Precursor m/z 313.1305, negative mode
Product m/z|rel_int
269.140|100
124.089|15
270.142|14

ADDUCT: [M-H]-
CANDIDATE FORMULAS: C16H18N4O3 (-0.4 ppm), C13H27FO3S2 (-2.5 ppm), C11H27ClN4S2 (+3.9 ppm), C14H15FN8 (-8.3 ppm); 41 CHNOPSFCl formulas within 10 ppm
FORMULA: C16H18N4O3
FRAGMENTS: 269.140 C15H17N4O-; 124.089 C6H10N3-
NEUTRAL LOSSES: CO2 (carbon dioxide) to 269.140
SMILES: n1cn(C(C)(C)C)nc1C(=O)N1CC(C(=O)O)c2ccccc21
NAME: 1-(1-tert-butyl-1H-1,2,4-triazole-3-carbonyl)-2,3-dihydro-1H-indole-3-carboxylic acid
INSTRUMENT: Bruker timsTOF Pro 2
COLLISION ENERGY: 20 eV
CCS: 200.7
